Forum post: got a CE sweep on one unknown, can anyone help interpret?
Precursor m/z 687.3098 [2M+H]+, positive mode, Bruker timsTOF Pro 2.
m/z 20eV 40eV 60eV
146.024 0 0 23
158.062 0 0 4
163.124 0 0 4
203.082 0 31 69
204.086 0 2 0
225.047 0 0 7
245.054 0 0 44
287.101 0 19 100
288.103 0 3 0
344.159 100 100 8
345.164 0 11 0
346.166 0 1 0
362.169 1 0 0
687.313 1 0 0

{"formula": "C16H20F3N3O2", "smiles": "CCCN(CC(F)(F)F)C(=O)c1cccc(NC(=O)NC2CC2)c1"}
